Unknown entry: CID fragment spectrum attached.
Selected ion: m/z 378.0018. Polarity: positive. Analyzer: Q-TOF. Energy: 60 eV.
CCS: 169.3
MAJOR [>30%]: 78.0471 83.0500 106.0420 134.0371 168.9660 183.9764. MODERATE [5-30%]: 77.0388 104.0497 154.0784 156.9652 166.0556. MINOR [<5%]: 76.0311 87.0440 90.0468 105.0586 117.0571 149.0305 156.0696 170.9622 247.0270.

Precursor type [M+H]+; M(neutral) = 378.0018 - 1.0073 = 376.9945 Da.
Elemental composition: C13H16BrNO5S, +3.4 ppm, RDBE 6.
Key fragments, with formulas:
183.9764 C7H7BrN+, loss of C6H10O5S
168.9660 C7H6Br+, loss of C6H11NO5S
134.0371 C8H6O2+, loss of C5H11BrNO3S
83.0500 C5H7O+, loss of C8H10BrNO4S
78.0471 C6H6+, loss of C7H11BrNO5S
Record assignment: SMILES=C1COCC1CS(=O)(=O)NC(C(=O)O)c1ccccc1Br; formula=C13H16BrNO5S
This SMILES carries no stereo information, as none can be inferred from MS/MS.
